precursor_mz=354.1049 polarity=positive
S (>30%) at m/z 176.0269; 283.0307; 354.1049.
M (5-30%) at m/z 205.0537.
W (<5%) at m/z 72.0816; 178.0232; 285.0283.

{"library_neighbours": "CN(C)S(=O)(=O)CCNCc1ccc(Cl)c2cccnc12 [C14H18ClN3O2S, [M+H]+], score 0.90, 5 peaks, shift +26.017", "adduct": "[M+H]+", "neutral_mass": "353.0965", "candidate_formulas": "C9H11F4N9O2 (+1.2 ppm), C14H11N9O3 (-2.4 ppm), C16H20ClN3O2S (+3.3 ppm), C13H24ClN3O2S2 (-6.3 ppm), C14H19F3NO4P (-7.8 ppm); 96 CHNOPSFCl formulas within 10 ppm", "formula": "C16H20ClN3O2S", "neutral_losses": "C4H9N (pyrrolidine) to 283.0307", "groups": "secondary amine; sulfonamide; benzene ring; pyridine; pyrrolidine; aryl chloride", "name": "[(5-chloroquinolin-8-yl)methyl][2-(pyrrolidine-1-sulfonyl)ethyl]amine", "smiles": "O=S(=O)(CCNCc1ccc(Cl)c2cccnc12)N1CCCC1", "instrument": "Bruker timsTOF Pro 2", "collision_energy": "20 eV", "ccs": "178.4"}
